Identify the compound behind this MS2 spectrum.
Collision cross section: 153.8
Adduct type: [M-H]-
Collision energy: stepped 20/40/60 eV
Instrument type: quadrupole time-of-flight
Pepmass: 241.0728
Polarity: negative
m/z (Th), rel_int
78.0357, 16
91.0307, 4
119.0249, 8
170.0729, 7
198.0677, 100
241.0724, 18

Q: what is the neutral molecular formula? C12H10N4O2. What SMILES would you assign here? NC(=O)c1cccc(NC(=O)c2ccncc2)n1.
